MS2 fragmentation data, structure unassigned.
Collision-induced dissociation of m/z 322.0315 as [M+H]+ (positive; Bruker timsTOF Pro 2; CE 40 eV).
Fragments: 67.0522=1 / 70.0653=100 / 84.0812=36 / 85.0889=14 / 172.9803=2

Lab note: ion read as [M+H]+, so M = 322.0315 - 1.0073 = 321.0242 Da.
Elemental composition C12H13ClFNO4S (+1.4 ppm, RDBE 6), picked from 86 formulas within 10 ppm.
My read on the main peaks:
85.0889 C5H11N+, loss of C7H3ClFO4S
84.0812 C5H10N+, loss of C7H4ClFO4S
70.0653 C4H8N+, loss of C8H6ClFO4S
The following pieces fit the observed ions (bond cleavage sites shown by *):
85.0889 *N(CC)C1CC1
84.0812 *N(CC)C1CC1
70.0653 *CN(*)C1CC1
Output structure CCN(C1CC1)S(=O)(=O)c1cc(F)c(Cl)c(C(=O)O)c1, formula C12H13ClFNO4S.
